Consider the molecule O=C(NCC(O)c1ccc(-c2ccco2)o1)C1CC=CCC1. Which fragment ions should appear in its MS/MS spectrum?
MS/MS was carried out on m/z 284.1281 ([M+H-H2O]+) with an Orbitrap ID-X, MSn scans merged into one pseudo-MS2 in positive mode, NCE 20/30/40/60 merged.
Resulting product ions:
mass	I(rel)	Ion
176.0708	100	C10H10NO2+
158.0602	27	C10H8NO+
148.0757	19	C9H10NO+
130.0652	57	C9H8N+
103.0542	21	C8H7+
81.0698	75	C6H9+
79.0540	22	C6H7+
77.0385	16	C6H5+
